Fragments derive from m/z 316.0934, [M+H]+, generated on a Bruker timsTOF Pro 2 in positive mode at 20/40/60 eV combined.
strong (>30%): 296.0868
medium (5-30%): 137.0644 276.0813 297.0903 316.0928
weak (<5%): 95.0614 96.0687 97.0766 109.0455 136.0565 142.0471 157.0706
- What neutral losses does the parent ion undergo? FH (hydrogen fluoride) to 296.0868
- What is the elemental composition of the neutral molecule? C13H15F2N3O2S
- Which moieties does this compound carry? aniline nitrogen, sulfonamide, benzene ring, pyrazole
- Enter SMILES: C(C)(F)(F)c1cccc(NS(=O)(=O)c2c(C)cnn2C)c1
- Exam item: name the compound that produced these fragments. N-[3-(1,1-difluoroethyl)phenyl]-1,4-dimethyl-1H-pyrazole-5-sulfonamide
